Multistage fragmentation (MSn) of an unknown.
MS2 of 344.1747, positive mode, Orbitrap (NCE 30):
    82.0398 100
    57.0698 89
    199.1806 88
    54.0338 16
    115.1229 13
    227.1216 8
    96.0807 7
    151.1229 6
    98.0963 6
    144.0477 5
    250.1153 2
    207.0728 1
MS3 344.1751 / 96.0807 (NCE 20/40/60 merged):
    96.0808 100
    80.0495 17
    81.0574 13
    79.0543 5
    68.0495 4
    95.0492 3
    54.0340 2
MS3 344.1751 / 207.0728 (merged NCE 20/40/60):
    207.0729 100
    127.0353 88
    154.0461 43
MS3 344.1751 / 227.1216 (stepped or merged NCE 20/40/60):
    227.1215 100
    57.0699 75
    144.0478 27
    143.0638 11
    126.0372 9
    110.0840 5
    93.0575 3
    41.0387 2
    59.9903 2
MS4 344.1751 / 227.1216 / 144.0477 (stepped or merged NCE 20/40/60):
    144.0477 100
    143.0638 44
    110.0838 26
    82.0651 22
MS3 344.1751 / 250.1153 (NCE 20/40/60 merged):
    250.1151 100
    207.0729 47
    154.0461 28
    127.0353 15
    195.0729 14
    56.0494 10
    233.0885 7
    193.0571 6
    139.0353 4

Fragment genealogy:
C14H26N5O3S+, minus C8H16N4O3S gives C6H10N+
C14H26N5O3S+, minus C3H7N3O2 gives C11H19N2OS+, minus C5H9N gives C6H10NOS+
adduct: [M+H]+
formula: C14H25N5O3S
smiles: Cn1nncc1S(=O)(=O)N1CCCC(CNC(=O)C(C)(C)C)C1
